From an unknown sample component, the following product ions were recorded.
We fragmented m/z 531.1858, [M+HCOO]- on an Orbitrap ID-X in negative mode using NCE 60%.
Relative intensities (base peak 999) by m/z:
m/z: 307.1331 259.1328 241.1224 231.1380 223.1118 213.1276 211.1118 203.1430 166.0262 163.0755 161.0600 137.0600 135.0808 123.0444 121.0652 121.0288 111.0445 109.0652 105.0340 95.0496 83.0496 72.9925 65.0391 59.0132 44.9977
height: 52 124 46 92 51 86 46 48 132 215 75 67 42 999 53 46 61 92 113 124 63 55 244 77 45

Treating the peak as [M+HCOO]- leaves a neutral of 531.1858 - 44.9982 = 486.1876 Da.
Formula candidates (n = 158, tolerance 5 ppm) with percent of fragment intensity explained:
C27H31FO5S -0.1 ppm, 100%
C23H22N10O3 -0.1 ppm, 100%
C23H27F5N4S -0.1 ppm, 100%
C26H30O9 -2.8 ppm, 100%
Tie-break: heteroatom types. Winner C26H30O9 (-2.8 ppm, RDBE 12); runner-up C23H22N10O3 needs more element kinds.
Sub-formulas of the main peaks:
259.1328 C16H19O3-, loss of C11H12O8
166.0262 C8H6O4-, loss of C19H25O7
163.0755 C10H11O2-, loss of C17H20O9
123.0444 C7H7O2-, loss of C20H24O9
105.0340 C7H5O-, loss of C20H26O10
95.0496 C6H7O-, loss of C21H24O10
65.0391 C5H5-, loss of C22H26O11
The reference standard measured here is Rutaevin, C26H30O9, O=C1CC2OC(C)(C)C3C(=O)C(O)C4(C)C(CCC5(C)C(c6ccoc6)OC(=O)C6OC654)C23CO1.
Natural-product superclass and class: Terpenoids > Triterpenoids
